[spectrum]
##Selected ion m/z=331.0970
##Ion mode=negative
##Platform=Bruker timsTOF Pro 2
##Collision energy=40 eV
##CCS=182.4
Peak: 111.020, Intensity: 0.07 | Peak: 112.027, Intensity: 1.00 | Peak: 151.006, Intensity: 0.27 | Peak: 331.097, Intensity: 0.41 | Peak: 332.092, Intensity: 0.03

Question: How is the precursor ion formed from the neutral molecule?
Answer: [M-H]-
Question: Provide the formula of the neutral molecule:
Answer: C16H17ClN4O2
Question: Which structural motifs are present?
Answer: imide, aniline nitrogen, nitrile, urea, benzene ring, piperidine, aryl chloride
Question: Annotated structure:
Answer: c1ccc(C#N)c(N2CCC(C3(C)NC(=O)NC3=O)CC2)c1Cl
